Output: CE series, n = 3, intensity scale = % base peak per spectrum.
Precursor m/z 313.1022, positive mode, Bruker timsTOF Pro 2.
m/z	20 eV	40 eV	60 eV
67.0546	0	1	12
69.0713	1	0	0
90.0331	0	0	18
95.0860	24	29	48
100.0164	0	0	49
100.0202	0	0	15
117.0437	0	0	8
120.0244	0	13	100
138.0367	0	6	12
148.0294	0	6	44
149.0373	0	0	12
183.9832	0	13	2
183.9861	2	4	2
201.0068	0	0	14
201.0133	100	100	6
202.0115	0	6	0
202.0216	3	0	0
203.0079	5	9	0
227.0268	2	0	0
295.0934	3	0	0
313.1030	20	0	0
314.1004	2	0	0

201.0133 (C7H6FN2O2S+) dominates at low energy and 120.0244 (C7H3FN+) at high energy.
1. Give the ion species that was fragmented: [M+H]+
2. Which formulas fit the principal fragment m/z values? 201.0133 C7H6FN2O2S+; 138.0367 C7H8NS+; 120.0244 C7H3FN+; 100.0164 C7H2N+; 95.0860 C7H11+; 67.0546 C5H7+
3. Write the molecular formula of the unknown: C14H17FN2O3S
4. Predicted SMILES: CC1(CO)CCCC1NS(=O)(=O)c1cccc(F)c1C#N
